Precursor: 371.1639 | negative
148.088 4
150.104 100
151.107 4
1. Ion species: [M-H]-
2. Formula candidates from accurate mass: C20H25ClN4O (-1.4 ppm), C19H30Cl2N2O (-6.3 ppm), C15H33O6PS (-6.4 ppm), C15H25FN6O2S (-8.6 ppm); 79 CHNOPSFCl formulas within 10 ppm
3. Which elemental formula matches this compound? C20H25ClN4O
4. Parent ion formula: C20H24ClN4O-
5. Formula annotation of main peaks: 150.104 C8H12N3-, 148.088 C8H10N3-
6. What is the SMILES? C1(c2ncc[nH]2)CCCN(C(=O)NC(c2ccc(Cl)cc2)C2CC2C)C1
7. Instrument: Bruker timsTOF Pro 2
8. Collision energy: 40 eV
9. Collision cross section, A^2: 202.0
